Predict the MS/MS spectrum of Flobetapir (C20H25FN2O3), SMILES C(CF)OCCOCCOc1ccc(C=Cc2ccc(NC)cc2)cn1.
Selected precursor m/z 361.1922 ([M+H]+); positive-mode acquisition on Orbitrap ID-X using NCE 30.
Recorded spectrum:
strong [over 30%] | 45.0334 [C2H5O+] / 227.1176 [C14H15N2O+] / 253.1330 [C16H17N2O+]
medium [5 to 30%] | 91.0552 [C4H8FO+] / 135.0813 [C6H12FO2+] / 212.0942 [C13H12N2O+]
weak [up to 5%] | 346.1674 [C19H23FN2O3+] / 361.1922 [C20H26FN2O3+]
